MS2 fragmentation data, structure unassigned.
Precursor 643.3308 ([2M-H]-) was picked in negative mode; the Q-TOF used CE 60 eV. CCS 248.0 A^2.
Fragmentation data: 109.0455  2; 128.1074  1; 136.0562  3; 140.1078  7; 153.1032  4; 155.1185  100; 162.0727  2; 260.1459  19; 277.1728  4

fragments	260.1459 C16H19FNO-, 155.1185 C8H15N2O-, 153.1032 C8H13N2O-, 140.1078 C8H14NO-
formula	C17H23FN2O3
rdbe	7
smiles	CCC(CC)(C(=O)O)C(=O)N1CC(N)C(c2cccc(F)c2)C1
